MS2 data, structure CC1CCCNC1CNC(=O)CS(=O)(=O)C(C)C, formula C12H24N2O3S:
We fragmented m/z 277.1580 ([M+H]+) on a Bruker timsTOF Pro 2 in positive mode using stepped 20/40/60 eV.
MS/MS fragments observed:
70.066 3 C4H8N+
95.086 9 C7H11+
96.083 3 C6H10N+
98.097 35 C6H12N+
112.113 17 C7H14N+
129.139 3 C7H17N2+
153.115 4 C9H15NO+
154.123 21 C9H16NO+
171.150 6 C9H19N2O+
260.132 13 C12H22NO3S+
277.159 100 C12H25N2O3S+
CCS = 161.0
